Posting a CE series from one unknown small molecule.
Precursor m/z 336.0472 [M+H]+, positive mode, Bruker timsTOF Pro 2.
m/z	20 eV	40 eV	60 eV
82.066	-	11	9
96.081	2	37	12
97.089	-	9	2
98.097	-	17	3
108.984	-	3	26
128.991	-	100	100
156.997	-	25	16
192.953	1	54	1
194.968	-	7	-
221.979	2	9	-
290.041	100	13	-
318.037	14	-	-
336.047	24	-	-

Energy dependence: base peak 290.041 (C12H14ClFNO2S+) at low CE -> 128.991 (C6H3ClF+) at high CE.
fragments: 318.037 C13H14ClFNO3S+, 290.041 C12H14ClFNO2S+, 192.953 C6H3ClFO2S+, 128.991 C6H3ClF+, 108.984 C6H2Cl+, 98.097 C6H12N+, 96.081 C6H10N+, 82.066 C5H8N+
formula: C13H15ClFNO4S
smiles: CC1CN(S(=O)(=O)c2cc(F)cc(Cl)c2)CCC1C(=O)O
name: 1-(3-chloro-5-fluorobenzenesulfonyl)-3-methylpiperidine-4-carboxylic acid
